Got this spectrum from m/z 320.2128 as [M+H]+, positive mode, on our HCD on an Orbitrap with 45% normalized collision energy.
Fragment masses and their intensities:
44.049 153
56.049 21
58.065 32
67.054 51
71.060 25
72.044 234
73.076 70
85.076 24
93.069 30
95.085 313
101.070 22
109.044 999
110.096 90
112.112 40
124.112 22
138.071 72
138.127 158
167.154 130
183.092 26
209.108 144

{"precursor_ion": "C18H27FN3O+", "fragments": "209.108 C11H14FN2O+; 167.154 C10H19N2+; 138.127 C9H16N+; 110.096 C7H12N+; 109.044 C7H6F+; 95.085 C7H11+; 72.044 C3H6NO+; 44.049 C2H6N+", "diagnostic_ions": "109.044 = fluorobenzyl", "formula": "C18H26FN3O", "rdbe": "7", "smiles": "O=C(CN1CCNCC12CCCCC2)NCc1ccc(F)cc1"}
